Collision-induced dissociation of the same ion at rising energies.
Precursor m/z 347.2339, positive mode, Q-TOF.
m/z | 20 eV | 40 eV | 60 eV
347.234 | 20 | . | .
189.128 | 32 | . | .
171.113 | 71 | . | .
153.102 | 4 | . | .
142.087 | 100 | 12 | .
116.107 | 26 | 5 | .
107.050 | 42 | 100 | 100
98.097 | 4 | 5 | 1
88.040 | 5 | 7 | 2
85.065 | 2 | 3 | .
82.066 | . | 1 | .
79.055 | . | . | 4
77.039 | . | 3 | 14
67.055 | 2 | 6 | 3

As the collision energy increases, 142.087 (C7H12NO2+) gives way to 107.050 (C7H7O+) as the dominant ion.
Adduct	[M+H]+
Fragments	189.128 C13H17O+, 171.113 C8H15N2O2+, 142.087 C7H12NO2+, 116.107 C6H14NO+, 107.050 C7H7O+, 77.039 C6H5+
Formula	C20H30N2O3
Smiles	CN(CC1CC(O)C1)C(=O)NCc1ccc(OC2CCCCC2)cc1
